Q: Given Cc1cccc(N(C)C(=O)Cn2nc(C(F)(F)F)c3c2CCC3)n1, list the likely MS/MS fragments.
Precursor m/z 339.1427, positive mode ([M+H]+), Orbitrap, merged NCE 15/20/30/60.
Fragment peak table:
- s (> 30 %): 163.0865 [C9H11N2O+]
- m (5–30 %): 70.0648,94.0649 [C6H8N+],110.0598,135.0915 [C8H11N2+]
- w (≤ 5 %): 92.0492 [C6H6N+],189.0635 [C8H8F3N2+],339.1412 [C16H18F3N4O+]
